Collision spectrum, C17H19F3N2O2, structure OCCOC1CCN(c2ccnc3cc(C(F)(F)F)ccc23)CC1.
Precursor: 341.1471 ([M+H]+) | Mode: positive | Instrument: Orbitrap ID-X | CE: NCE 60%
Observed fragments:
#m/z	Relative intensity
55.0542	0.02
156.0680	0.08
198.0524	0.11
224.0558	0.07
225.0634	1.00
279.1104	0.05
341.1464	0.05
